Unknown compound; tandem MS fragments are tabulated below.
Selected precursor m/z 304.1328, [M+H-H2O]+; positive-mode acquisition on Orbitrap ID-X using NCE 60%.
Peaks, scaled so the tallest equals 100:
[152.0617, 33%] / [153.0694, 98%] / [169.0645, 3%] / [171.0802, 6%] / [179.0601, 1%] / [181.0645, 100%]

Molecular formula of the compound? C20H19NO3
Any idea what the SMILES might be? CC(O)(CNC(=O)c1ccc(-c2ccccc2)cc1)c1ccco1
